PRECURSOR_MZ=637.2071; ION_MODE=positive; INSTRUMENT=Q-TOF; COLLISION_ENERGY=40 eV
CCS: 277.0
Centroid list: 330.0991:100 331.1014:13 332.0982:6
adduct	[2M+Na]+
neutral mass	307.1088
formula	C15H18ClN3O2
precursor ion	C30H36Cl2N6NaO4+
